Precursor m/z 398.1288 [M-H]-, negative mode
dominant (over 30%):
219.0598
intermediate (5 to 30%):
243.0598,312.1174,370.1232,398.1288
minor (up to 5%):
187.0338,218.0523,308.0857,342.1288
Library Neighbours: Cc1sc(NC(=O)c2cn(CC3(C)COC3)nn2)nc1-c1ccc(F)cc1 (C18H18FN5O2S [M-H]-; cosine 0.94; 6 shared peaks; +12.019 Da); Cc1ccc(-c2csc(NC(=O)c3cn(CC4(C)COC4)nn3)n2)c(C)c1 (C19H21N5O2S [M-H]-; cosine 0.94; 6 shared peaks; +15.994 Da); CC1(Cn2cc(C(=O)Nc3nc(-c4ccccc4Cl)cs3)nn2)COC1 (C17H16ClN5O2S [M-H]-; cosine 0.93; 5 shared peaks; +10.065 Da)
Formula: C19H21N5O3S
Fragments: 219.0598 C11H11N2OS-; 187.0338 C10H7N2S-
Smiles: COc1ccc(C)cc1-c1csc(NC(=O)c2cn(CC3(C)COC3)nn2)n1
Instrument: Bruker timsTOF Pro 2
Collision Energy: 20 eV
Ccs: 211.7
